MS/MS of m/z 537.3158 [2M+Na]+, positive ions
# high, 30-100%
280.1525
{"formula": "C13H23NO4", "fragments": "280.1525 C13H23NNaO4+", "instrument": "Bruker timsTOF Pro 2", "collision_energy": "20 eV", "ccs": "218.7"}
